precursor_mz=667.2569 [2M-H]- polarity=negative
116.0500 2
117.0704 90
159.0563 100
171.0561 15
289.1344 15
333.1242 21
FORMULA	C20H18N2O3
FRAGMENTS	333.1242 C20H17N2O3-, 289.1344 C19H17N2O-, 171.0561 C10H7N2O-, 159.0563 C9H7N2O-, 117.0704 C9H9-
RDBE	13
NAME	rac-(3R,4S)-1-[3-(cyanomethyl)benzoyl]-4-phenylpyrrolidine-3-carboxylic acid
SMILES	N#CCc1cccc(C(=O)N2CC(C(=O)O)C(c3ccccc3)C2)c1
INSTRUMENT	Bruker timsTOF Pro 2
COLLISION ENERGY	60 eV
CCS	253.2
